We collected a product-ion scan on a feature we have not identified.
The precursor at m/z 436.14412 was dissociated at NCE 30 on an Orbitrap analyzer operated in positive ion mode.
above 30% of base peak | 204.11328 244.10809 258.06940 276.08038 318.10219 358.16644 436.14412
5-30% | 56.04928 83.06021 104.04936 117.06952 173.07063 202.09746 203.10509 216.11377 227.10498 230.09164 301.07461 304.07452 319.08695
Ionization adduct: [M+H]+
Monoisotopic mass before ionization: 435.1365
Parent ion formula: C22H22N5O3S+
Annotated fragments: 318.10219 C14H16N5O2S+, 276.08038 C13H14N3O2S+, 258.06940 C13H12N3OS+, 244.10809 C13H14N3O2+, 204.11328 C11H14N3O+
Deduce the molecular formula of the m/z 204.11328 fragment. C11H14N3O+
Which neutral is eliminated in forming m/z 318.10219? C8H6O
Top-ranked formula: C22H21N5O3S
Sum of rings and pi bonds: 15
Substructures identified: amide, thioether, benzene ring, pyrazole
SMILES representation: c1cccc(Cc2nnc(SCC(=O)Nc3c(C)n(C)n(-c4ccccc4)c3=O)o2)c1
